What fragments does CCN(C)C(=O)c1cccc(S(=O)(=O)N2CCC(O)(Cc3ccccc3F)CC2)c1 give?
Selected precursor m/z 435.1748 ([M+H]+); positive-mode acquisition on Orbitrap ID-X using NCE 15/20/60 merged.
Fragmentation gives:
| m/z | rel. int. | ion |
|---|---|---|
| 86.060 | 115 | C4H8NO+ |
| 105.033 | 250 | C7H5O+ |
| 105.070 | 359 | C8H9+ |
| 109.045 | 219 | C7H6F+ |
| 134.096 | 117 | C9H12N+ |
| 147.068 | 288 | C9H9NO+ |
| 162.091 | 770 | C10H12NO+ |
| 163.099 | 264 | C10H13NO+ |
| 175.092 | 322 | C12H12F+ |
| 176.087 | 155 | C11H11FN+ |
| 255.080 | 999 | C11H15N2O3S+ |
| 417.164 | 679 | C22H26FN2O3S+ |
